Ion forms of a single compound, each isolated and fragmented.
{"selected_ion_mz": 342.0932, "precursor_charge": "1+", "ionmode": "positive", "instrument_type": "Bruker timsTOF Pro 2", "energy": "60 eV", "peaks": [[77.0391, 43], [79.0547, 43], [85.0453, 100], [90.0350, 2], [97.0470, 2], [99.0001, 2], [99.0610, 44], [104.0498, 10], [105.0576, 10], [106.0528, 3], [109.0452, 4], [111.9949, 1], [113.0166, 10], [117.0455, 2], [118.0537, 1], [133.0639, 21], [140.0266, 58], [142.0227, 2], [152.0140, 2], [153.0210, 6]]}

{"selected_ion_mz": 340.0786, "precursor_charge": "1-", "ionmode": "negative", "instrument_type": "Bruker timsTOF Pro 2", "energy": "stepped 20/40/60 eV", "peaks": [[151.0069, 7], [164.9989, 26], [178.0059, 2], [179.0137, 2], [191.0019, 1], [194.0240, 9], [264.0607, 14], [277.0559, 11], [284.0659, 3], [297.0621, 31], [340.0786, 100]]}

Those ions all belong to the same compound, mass 341.0859 from 342.0932 as [M+H]+, 341.0859 from 340.0786 as [M-H]-.
formula	C14H14ClF2N5O
fragments	from the [M-H]- precursor, 194.0240 C7H5ClN5-
smiles	O=C(CC1CCC(F)(F)C1)Nc1cc(Cl)ccc1-c1nnn[nH]1
